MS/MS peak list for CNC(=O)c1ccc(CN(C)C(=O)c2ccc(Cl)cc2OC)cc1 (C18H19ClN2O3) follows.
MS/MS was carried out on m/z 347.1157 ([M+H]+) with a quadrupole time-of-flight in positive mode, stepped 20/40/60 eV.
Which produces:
120.081 <999>
169.006 <868>
347.117 <542>
148.076 <415>
125.988 <54>
111.000 <51>
316.074 <50>
182.037 <43>
107.049 <40>
91.055 <40>
77.039 <39>
90.046 <37>
CCS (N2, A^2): 185.1
